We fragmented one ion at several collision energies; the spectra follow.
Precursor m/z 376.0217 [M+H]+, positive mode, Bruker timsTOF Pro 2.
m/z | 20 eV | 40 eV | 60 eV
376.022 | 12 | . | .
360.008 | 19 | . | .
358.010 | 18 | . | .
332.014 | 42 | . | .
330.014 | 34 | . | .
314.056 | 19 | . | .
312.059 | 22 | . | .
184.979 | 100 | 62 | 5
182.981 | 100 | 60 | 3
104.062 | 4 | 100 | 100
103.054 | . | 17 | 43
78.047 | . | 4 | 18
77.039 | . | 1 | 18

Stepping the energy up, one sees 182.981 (C8H8Br+) lose its lead to 104.062 (C8H8+).
fragments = 358.010 C14H17BrNO3S+; 330.014 C13H17BrNO2S+; 182.981 C8H8Br+; 104.062 C8H8+; 103.054 C8H7+; 78.047 C6H6+; 77.039 C6H5+
formula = C14H18BrNO4S
smiles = O=C(O)C1CCN(S(=O)(=O)CCc2ccccc2Br)CC1
